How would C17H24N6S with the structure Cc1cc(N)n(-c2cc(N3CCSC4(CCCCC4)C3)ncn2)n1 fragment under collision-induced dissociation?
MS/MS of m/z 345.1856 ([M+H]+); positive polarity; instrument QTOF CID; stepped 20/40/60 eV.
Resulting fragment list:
Masse 93.071, Int. 0.027 = C7H9+
Masse 95.086, Int. 0.046 = C7H11+
Masse 98.072, Int. 0.036 = C4H8N3+
Masse 149.081, Int. 0.021
Masse 191.105, Int. 0.094 = C8H11N6+
Masse 203.105, Int. 0.145 = C9H11N6+
Masse 217.120, Int. 0.023 = C10H13N6+
Masse 249.093, Int. 0.033 = C10H13N6S+
Masse 251.108, Int. 0.135 = C10H15N6S+
Masse 285.183, Int. 0.060 = C15H21N6+
Masse 345.187, Int. 1.000 = C17H25N6S+
